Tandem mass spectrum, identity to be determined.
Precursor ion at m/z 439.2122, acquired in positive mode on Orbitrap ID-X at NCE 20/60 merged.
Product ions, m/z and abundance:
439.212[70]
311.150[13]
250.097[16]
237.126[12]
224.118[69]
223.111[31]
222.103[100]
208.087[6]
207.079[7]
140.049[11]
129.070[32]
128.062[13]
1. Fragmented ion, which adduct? [M+H]+
2. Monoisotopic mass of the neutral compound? 438.2056
3. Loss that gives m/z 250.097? C12H15NO
4. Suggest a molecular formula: C27H26N4O2
5. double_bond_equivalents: 17
6. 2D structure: Cc1nn(C)c2nc(-c3ccccc3)cc(C(=O)N3CCOC4(CCc5ccccc54)C3)c12
